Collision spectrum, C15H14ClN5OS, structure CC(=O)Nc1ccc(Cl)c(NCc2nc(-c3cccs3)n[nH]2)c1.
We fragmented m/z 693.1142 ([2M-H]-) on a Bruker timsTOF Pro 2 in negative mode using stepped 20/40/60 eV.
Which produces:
|mz|Intensity [%]|Ion|
|---|---|---|
|346.0541|100|C15H13ClN5OS-|
|183.0327|19|C8H8ClN2O-|
